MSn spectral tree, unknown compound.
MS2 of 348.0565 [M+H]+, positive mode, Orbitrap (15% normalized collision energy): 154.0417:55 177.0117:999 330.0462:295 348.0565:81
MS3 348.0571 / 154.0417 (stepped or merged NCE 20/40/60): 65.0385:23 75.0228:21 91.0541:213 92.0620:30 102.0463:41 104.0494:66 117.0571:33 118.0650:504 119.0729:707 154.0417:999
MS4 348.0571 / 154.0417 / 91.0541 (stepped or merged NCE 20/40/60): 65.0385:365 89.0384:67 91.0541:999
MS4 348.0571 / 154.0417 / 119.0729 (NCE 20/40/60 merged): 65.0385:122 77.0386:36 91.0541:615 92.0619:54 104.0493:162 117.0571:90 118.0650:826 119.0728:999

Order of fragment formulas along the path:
C16H15ClN3O2S+, minus C8H6N2O2S gives C8H9ClN+, minus CH2ClN gives C7H7+
C16H15ClN3O2S+, minus C8H6N2O2S gives C8H9ClN+, minus Cl gives C8H9N+
Formula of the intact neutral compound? C16H14ClN3O2S. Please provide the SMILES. N(CC(O)c1cccc(Cl)c1)C(=O)c1cn[nH]c1-c1ccsc1.
